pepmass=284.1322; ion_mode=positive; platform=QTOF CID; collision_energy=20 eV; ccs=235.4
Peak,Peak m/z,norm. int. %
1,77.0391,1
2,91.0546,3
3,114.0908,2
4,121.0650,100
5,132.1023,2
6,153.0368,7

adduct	[M+H]+
formula	C14H21NO3S
smiles	CCCNC(=O)C(C)S(=O)Cc1cccc(OC)c1
